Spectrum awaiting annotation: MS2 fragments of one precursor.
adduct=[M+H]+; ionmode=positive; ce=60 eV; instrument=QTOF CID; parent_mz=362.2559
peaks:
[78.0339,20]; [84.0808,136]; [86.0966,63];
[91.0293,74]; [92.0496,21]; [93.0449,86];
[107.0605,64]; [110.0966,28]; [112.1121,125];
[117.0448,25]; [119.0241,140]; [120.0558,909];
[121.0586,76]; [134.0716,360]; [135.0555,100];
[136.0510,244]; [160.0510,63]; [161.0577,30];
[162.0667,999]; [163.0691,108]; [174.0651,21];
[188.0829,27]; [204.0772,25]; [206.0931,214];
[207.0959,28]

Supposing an [M+H]+ ion, M works out to 362.2559 - 1.0073 = 361.2486 Da.
14 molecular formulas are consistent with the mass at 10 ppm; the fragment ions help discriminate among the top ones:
C19H31N5O2 +2.3 ppm, 93%
C14H32ClN9 +4.7 ppm, 42%
C24H31N3 -8.8 ppm, 48%
The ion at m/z 162.0667 discriminates the candidates: C19H31N5O2 gives C8H8N3O+, while C24H31N3 offers no subformula.
Best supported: C19H31N5O2, mass error +2.3 ppm, RDBE 7.
Sub-formulas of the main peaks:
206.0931 C10H12N3O2+, loss of C9H20N2
162.0667 C8H8N3O+, loss of C11H24N2O
136.0510 C6H6N3O+, loss of C13H26N2O
134.0716 C7H8N3+, loss of C12H24N2O2
120.0558 C6H6N3+, loss of C13H26N2O2
119.0241 C6H3N2O+, loss of C13H29N3O
84.0808 C5H10N+, loss of C14H22N4O2
The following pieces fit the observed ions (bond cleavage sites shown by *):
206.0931 *C(=O)Nc1cccnc1N1CCOCC1
162.0667 *c1ncccc1NC(=O)N(*)CC
119.0241 *C(=O)Nc1cccnc1*
84.0808 *CN1CCCC1
So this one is 3-ethyl-1-[2-(morpholin-4-yl)pyridin-3-yl]-3-[3-(pyrrolidin-1-yl)propyl]urea, C19H31N5O2, with SMILES CCN(CCCN1CCCC1)C(=O)Nc1cccnc1N1CCOCC1.
